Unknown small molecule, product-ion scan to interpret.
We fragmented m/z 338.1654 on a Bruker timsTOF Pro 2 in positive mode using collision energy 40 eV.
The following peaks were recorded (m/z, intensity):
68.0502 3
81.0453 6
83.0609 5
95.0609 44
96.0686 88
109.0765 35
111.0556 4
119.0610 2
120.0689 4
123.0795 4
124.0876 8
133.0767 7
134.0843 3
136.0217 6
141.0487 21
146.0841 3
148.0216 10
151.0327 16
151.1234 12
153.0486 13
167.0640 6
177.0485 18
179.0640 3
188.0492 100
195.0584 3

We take [M+H]+, so the intact neutral weighs 338.1654 - 1.0073 = 337.1581 Da.
For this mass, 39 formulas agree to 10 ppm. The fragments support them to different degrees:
C12H24FN5O3S -0.8 ppm, 80%
C13H28N3O3PS -2.3 ppm, 84%
C15H23N5O2S +2.6 ppm, 92%
C10H21F2N9S -8.1 ppm, 85%
Most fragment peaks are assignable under C15H23N5O2S, so it is kept (+2.6 ppm, RDBE 7).
Fragment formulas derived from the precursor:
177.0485 C9H9N2S+, loss of C6H15N3O2
153.0486 C7H9N2S+, loss of C8H15N3O2
151.0327 C7H7N2S+, loss of C8H17N3O2
141.0487 C6H9N2S+, loss of C9H15N3O2
109.0765 C6H9N2+, loss of C9H15N3O2S
96.0686 C5H8N2+, loss of C10H16N3O2S
95.0609 C5H7N2+, loss of C10H17N3O2S
Candidate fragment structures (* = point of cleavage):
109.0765 *CCc1cn(C)cn1
96.0686 *Cc1cn(C)cn1
95.0609 *Cc1cn(C)cn1
In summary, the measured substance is Cn1cnc(CCNS(=O)(=O)c2cn(C)nc2C2CCCC2)c1, of composition C15H23N5O2S.
